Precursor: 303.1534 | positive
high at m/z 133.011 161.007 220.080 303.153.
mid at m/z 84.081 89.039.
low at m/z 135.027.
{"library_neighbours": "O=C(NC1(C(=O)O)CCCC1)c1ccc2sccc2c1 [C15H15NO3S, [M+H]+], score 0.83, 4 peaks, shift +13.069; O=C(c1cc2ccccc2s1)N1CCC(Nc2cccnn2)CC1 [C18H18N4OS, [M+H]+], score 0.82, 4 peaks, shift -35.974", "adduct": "[M+H]+", "formula": "C17H22N2OS", "diagnostic_ions": "84.081 = tetrahydropyridinium (piperidine type)", "smiles": "CCCN(C(=O)c1ccc2sccc2c1)C1CCNCC1", "name": "N-(piperidin-4-yl)-N-propyl-1-benzothiophene-5-carboxamide", "instrument": "Bruker timsTOF Pro 2", "collision_energy": "stepped 20/40/60 eV", "ccs": "174.6"}
